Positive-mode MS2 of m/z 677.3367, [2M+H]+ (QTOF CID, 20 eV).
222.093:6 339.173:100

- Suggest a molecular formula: C17H23FN2O4
